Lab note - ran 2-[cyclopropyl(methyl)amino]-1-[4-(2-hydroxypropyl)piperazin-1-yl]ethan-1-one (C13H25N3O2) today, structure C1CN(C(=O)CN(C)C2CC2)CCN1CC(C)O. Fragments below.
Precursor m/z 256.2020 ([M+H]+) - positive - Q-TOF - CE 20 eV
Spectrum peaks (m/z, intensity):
strong (>30%): 84.0811 [C5H10N+] 86.0968 [C5H12N+] 256.2021 [C13H26N3O2+]
medium (5-30%): 112.0762 [C6H10NO+] 141.1025 [C7H13N2O+]
weak (<5%): 183.1127 [C9H15N2O2+] 238.1917 [C13H24N3O+]
Collision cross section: 164.5
